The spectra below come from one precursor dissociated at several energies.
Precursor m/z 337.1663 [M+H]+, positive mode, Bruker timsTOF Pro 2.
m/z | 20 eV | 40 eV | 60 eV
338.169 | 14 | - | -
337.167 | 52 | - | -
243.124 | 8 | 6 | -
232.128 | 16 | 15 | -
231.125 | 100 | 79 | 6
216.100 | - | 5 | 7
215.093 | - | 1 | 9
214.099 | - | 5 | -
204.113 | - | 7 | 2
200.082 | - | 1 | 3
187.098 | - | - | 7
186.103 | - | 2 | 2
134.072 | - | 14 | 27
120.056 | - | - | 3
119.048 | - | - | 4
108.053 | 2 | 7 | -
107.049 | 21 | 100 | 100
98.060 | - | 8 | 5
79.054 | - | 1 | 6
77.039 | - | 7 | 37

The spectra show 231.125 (C12H15N4O+) as the strongest signal at low energy, with 107.049 (C7H7O+) taking its place at high energy.
Fragment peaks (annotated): 231.125 C12H15N4O+; 107.049 C7H7O+; 77.039 C6H5+. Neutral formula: C19H20N4O2. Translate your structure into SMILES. CCc1cc(=O)[nH]c(-c2ccc(N(C)Cc3ccc(O)cc3)nc2)n1. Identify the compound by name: 6-ethyl-2-(6-{[(4-hydroxyphenyl)methyl](methyl)amino}pyridin-3-yl)-3,4-dihydropyrimidin-4-one.
